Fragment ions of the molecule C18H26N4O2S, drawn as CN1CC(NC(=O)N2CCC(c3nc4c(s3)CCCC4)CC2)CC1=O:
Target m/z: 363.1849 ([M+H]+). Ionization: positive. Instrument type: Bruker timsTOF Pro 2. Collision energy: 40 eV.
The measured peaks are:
98.0604	276	C5H8NO+
141.0662	61	C6H9N2O2+
179.0764	28	C10H13NS+
206.1002	203	C12H16NS+
223.1267	102	C12H19N2S+
249.1065	999	C13H17N2OS+
251.1036	64
Ion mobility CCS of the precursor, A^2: 182.2
